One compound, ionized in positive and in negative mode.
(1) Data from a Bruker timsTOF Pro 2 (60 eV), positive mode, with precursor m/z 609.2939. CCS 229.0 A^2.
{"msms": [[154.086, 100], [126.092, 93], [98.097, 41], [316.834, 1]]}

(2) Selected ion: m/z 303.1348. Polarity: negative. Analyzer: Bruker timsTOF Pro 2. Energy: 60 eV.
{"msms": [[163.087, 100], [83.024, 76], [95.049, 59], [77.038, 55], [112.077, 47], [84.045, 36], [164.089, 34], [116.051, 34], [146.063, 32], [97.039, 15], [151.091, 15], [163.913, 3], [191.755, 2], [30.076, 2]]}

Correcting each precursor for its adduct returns 304.1433 from 609.2939 as [2M+H]+, 304.1421 from 303.1348 as [M-H]-.
FORMULA	C16H20N2O4
FRAGMENTS	from the [2M+H]+ precursor, 154.086 C8H12NO2+; 126.092 C7H12NO+; 98.097 C6H12N+
SMILES	O=C(CN1CCCCCC1=O)NCc1cccc(C(=O)O)c1
